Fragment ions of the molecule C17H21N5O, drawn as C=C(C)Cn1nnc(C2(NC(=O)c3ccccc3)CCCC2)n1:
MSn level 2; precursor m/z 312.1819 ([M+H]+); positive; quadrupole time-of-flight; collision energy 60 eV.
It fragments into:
77.039   100 (C6H5+); 79.055   14 (C6H7+); 81.070   3; 91.055   23; 93.070   3; 94.066   4 (C6H8N+); 105.034   45 (C7H5O+); 105.070   4
